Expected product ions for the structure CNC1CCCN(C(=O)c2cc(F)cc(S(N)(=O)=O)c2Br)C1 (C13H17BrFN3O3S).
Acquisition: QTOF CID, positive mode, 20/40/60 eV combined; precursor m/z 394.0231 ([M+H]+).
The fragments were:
|Peak m/z|int|label|
|---|---|---|
|160.9400|7||
|187.9506|4|C6H4BrFN+|
|188.9350|6||
|215.9461|16|C7H4BrFNO+|
|216.9309|35||
|279.9079|100|C7H4BrFNO3S+|
|362.9812|41|C12H13BrFN2O3S+|
|394.0236|62|C13H18BrFN3O3S+|
